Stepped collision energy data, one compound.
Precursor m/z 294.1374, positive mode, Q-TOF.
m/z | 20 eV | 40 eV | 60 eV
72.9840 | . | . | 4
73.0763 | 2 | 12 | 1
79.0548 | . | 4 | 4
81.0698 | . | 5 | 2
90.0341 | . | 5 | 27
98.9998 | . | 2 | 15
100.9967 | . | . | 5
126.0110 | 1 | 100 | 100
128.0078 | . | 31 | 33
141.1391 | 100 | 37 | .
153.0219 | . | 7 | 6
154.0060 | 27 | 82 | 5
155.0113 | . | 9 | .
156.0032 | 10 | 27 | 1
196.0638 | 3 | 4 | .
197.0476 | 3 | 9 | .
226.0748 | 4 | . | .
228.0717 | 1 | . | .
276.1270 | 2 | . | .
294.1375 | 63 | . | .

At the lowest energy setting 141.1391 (C8H17N2+) is the base peak; at the highest, 126.0110 (C6H5ClN+) is.
1. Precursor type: [M+H]+
2. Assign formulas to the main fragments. 154.0060 C7H5ClNO+, 141.1391 C8H17N2+, 126.0110 C6H5ClN+, 90.0341 C6H4N+, 73.0763 C3H9N2+
3. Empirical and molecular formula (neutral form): C15H20ClN3O
4. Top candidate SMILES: O=C(Cc1ccc(Cl)cn1)N1CCNCCC12CCC2
